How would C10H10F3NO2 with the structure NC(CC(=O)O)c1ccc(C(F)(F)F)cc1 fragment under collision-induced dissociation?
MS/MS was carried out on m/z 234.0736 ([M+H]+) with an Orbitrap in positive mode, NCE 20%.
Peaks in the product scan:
43.0177 24 C2H3O+
174.0527 10 C8H7F3N+
175.0366 100
217.0474 4 C10H8F3O2+
